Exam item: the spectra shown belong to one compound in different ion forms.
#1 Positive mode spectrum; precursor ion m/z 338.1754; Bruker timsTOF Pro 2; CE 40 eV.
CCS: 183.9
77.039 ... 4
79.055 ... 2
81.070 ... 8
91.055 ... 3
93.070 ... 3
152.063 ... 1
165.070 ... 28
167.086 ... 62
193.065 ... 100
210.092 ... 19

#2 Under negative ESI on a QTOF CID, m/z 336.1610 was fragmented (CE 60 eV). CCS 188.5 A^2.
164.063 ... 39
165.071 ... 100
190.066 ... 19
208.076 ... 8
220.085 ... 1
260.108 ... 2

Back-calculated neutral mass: 337.1681 from 338.1754 as [M+H]+, 337.1683 from 336.1610 as [M-H]-.
Question: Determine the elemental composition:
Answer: C21H23NO3
Question: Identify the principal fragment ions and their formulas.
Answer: from the [M-H]- precursor, 208.076 C14H10NO-, 190.066 C14H8N-, 165.071 C13H9-, 164.063 C13H8-
Question: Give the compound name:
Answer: N-[4-(2-hydroxyethyl)oxan-4-yl]-9H-fluorene-2-carboxamide
Question: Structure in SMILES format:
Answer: c1c(C(=O)NC2(CCO)CCOCC2)ccc2c1Cc1ccccc1-2
